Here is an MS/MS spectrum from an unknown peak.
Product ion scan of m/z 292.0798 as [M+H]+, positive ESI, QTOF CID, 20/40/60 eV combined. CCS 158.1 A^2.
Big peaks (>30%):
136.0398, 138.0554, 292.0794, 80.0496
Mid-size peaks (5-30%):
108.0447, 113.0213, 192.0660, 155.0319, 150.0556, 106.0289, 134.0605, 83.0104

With [M+H]+ as the ion type, we get M = 292.0798 - 1.0073 = 291.0725.
Formula: C12H12F3NO4, +2.3 ppm, RDBE 6 (one of 43 candidates at 10 ppm).
Interpretation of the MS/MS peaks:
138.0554 C7H8NO2+, loss of C5H5F3O2
136.0398 C7H6NO2+, loss of C5H7F3O2
113.0213 C3H4F3O+, loss of C9H9NO3
108.0447 C6H6NO+, loss of C6H7F3O3
80.0496 C5H6N+, loss of C7H7F3O4
Fragment-to-structure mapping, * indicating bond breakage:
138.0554 *Nc1ccc2c(c1)OCO2
136.0398 *Nc1ccc2c(c1)OCO2
113.0213 *COCC(F)(F)F
Record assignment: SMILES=C(COCC(F)(F)F)C(=O)Nc1ccc2c(c1)OCO2; formula=C12H12F3NO4
